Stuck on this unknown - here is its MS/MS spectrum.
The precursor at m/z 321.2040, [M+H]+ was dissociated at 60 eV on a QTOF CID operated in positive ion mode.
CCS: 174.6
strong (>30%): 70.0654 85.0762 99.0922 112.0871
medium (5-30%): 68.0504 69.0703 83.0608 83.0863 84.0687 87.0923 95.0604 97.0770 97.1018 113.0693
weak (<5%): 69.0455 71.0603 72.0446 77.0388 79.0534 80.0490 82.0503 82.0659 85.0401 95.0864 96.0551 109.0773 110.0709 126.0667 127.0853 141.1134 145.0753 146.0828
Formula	C15H24N6O2
Smiles	O=C(CC1CCCCC1)N1CCN(C(=O)Cn2cnnn2)CC1
